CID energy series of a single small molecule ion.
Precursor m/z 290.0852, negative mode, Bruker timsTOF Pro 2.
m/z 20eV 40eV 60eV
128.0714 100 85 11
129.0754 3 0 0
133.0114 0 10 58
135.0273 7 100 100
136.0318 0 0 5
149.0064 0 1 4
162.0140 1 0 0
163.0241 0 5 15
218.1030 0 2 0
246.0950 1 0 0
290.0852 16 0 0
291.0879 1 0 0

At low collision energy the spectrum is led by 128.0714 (C6H10NO2-); at high energy, 135.0273 (C8H7S-) takes over.
What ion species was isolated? [M-H]-
Major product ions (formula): 135.0273 C8H7S-; 133.0114 C8H5S-; 128.0714 C6H10NO2-
Which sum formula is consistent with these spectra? C15H17NO3S
Connectivity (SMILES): O=C(O)C1CCN(C(=O)C2CSc3ccccc32)CC1
